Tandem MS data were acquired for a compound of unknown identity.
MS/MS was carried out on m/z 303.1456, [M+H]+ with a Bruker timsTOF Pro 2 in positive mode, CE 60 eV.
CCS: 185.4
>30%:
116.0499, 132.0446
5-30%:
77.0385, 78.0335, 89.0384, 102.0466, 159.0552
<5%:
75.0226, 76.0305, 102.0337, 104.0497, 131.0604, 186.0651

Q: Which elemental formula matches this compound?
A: C15H18N4O3
Q: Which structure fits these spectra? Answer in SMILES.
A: CC1OC(=O)NC1c1nc(-c2ccc(CN(C)C)cc2)no1
Q: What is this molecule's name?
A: 4-(3-{4-[(dimethylamino)methyl]phenyl}-1,2,4-oxadiazol-5-yl)-5-methyl-1,3-oxazolidin-2-one
